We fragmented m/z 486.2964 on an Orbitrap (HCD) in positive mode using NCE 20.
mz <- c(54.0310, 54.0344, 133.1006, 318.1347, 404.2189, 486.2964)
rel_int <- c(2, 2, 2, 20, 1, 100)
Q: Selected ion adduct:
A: [M+H]+
Q: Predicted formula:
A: C28H35N7O
Q: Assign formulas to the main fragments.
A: 318.1347 C18H16N5O+
Q: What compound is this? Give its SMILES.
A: C1CCCC(N2CCN(C(=O)CCc3nnc4c5cc(-c6ccc(C)c(C)c6)nn5ccn34)CC2)C1
